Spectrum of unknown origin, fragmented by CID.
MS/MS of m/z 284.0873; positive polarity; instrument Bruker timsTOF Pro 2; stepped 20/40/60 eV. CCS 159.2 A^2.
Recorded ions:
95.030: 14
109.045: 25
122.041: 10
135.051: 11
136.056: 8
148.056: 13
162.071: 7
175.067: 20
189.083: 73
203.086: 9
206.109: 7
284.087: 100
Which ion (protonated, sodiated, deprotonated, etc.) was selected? [M+H]+. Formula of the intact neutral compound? C12H14FN3O2S. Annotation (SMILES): CS(=O)(=O)NCCc1ccn(-c2ccc(F)cc2)n1.
